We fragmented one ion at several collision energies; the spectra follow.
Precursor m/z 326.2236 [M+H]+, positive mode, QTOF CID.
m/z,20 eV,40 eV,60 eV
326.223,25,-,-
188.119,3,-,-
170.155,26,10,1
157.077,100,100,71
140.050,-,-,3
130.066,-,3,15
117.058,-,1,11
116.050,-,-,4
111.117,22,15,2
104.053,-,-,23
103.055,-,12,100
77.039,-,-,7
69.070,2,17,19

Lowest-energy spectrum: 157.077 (C10H9N2+) on top. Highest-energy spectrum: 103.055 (C8H7+) on top.
1. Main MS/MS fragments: 170.155 C10H20NO+, 157.077 C10H9N2+, 111.117 C8H15+, 103.055 C8H7+, 69.070 C5H9+
2. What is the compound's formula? C20H27N3O
3. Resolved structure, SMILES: CN(Cc1nc(-c2ccccc2)c[nH]1)C(=O)C(C)(C)C1CCCC1
